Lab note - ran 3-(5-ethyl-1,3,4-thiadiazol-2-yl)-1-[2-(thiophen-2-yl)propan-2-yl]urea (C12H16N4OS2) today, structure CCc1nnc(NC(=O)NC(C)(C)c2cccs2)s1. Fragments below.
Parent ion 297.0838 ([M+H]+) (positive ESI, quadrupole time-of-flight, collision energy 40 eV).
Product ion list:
above 30% of base peak: 125.0431 [C7H9S+] / 130.0444 [C4H8N3S+]
5-30%: 75.0019 / 88.0227 / 97.0116 / 113.0177 [C4H5N2S+] / 156.0238 [C5H6N3OS+]
below 5%: 173.0503 [C5H9N4OS+]
CCS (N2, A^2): 167.0
